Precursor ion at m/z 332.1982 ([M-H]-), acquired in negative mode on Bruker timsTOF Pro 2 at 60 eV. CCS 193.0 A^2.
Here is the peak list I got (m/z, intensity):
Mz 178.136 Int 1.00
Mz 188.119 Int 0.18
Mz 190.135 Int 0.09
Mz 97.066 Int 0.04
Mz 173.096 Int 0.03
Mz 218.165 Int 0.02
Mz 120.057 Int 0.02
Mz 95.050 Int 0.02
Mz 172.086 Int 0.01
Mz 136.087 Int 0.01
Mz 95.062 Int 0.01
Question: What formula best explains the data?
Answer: C18H27N3O3
Question: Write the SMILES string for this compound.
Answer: Cc1nc(C(C)(C)C)nc(N2CC3COCCC3(C(=O)O)C2)c1C
